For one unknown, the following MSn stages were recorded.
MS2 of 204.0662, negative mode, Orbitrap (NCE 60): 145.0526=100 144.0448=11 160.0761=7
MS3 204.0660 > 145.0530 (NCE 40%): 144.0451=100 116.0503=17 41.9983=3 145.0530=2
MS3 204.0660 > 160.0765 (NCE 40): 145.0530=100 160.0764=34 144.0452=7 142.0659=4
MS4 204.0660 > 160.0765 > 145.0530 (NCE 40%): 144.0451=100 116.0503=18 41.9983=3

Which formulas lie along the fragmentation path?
C11H10NO3- -(C2H3O2)-> C9H7NO-
C11H10NO3- -(CO2)-> C10H10NO- -(CH3)-> C9H7NO-
adduct	[M-H]-
formula	C11H11NO3
smiles	CC1(C)C(=O)Nc2cc(C(=O)O)ccc21
